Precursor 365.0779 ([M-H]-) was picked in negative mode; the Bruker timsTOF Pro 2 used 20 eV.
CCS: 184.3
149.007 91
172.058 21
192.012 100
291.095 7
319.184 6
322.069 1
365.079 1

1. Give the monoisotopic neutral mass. 366.0850
2. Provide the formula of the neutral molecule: C17H16F2N2O3S
3. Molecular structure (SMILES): Cc1ccc(NC(=O)c2ccccc2SCC(N)=O)cc1OC(F)F
